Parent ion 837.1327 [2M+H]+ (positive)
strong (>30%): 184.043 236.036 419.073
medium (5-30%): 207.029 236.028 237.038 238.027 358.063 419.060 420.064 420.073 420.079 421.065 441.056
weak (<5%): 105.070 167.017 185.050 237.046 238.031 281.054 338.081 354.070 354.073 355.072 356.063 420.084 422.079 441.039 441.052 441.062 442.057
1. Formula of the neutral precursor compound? C17H17F3N2O3S2
2. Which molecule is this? N-methyl-N-[1-(4-sulfamoylphenyl)ethyl]-4-[(trifluoromethyl)sulfanyl]benzamide
3. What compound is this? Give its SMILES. CC(c1ccc(S(N)(=O)=O)cc1)N(C)C(=O)c1ccc(SC(F)(F)F)cc1
4. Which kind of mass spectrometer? Bruker timsTOF Pro 2
5. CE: 40 eV
6. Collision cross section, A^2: 264.0
